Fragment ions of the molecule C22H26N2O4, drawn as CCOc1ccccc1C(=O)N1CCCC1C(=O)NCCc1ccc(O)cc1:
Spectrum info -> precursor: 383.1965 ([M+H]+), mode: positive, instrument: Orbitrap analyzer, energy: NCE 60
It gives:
{"mzs": [55.0176, 65.0383, 91.0538, 93.0695, 95.0487, 103.0538, 121.0280, 121.0643, 131.0487, 149.0592], "intensities": [44, 32, 53, 143, 26, 86, 537, 1000, 187, 419], "ann": ["C3H3O+", "C5H5+", "C7H7+", "C7H9+", "C6H7O+", "C8H7+", "C7H5O2+", "C8H9O+", "C9H7O+", "C9H9O2+"]}
